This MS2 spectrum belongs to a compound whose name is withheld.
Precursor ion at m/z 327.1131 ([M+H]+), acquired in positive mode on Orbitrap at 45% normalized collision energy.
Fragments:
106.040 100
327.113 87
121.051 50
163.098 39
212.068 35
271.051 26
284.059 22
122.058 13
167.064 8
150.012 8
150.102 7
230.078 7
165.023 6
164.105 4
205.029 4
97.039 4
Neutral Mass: 326.1062
Precursor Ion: C14H15N8S+
Fragments: 284.059 C11H8N8S+, 271.051 C10H7N8S+, 205.029 C7H5N6S+
Neutral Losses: C4H8 (butene) to 271.051
Formula: C14H14N8S
Rdbe: 12
Groups: pyrazole
Smiles: CC(C)Cc1cc(-c2nn3c(-c4cnccn4)nnc3s2)n[nH]1
